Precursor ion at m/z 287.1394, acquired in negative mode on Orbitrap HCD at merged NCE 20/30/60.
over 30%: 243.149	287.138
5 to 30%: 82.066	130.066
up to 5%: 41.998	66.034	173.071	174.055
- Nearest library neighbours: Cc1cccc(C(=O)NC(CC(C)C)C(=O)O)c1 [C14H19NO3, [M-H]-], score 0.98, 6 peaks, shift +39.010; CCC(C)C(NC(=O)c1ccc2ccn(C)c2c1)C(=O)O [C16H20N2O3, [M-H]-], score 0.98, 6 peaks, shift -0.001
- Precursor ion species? [M-H]-
- Possible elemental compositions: C11H21ClN6O (+0.5 ppm), C16H20N2O3 (-2.5 ppm), C8H22ClFN6O2 (-3.5 ppm); 12 CHNOPSFCl formulas within 5 ppm
- Elemental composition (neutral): C16H20N2O3
- Give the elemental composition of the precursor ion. C16H19N2O3-
- Fragment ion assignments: 243.149 C15H19N2O-; 130.066 C9H8N-; 82.066 C5H8N-
- What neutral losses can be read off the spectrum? CO2 (carbon dioxide) to 243.149
- Compound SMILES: CC(C)CC(NC(=O)c1ccc2ccn(C)c2c1)C(=O)O
